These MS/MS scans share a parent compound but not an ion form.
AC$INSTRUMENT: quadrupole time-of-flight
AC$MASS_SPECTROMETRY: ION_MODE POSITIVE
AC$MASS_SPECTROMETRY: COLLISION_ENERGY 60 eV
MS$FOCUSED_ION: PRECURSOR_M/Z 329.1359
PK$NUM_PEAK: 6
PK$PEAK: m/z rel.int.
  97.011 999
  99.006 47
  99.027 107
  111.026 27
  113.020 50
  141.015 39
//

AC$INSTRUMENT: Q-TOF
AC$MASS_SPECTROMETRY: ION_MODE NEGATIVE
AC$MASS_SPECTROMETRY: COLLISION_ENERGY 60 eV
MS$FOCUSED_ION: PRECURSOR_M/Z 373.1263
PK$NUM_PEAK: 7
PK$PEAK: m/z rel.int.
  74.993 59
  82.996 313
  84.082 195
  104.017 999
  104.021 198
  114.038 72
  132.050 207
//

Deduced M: 328.1286 from 329.1359 as [M+H]+; 328.1281 from 373.1263 as [M+HCOO]-.
- What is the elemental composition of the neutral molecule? C15H24N2O2S2
- Assign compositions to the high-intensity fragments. from the [M+HCOO]- precursor, 132.050 C5H10NOS-; 114.038 C5H8NS-; 104.017 C3H6NOS-; 84.082 C5H10N-; 82.996 C4H3S-
- Suggested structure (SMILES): CC(C)CC(NC(=O)NCC1(O)CCSC1)c1cccs1
- Annotated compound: 3-[(3-hydroxythiolan-3-yl)methyl]-1-[3-methyl-1-(thiophen-2-yl)butyl]urea
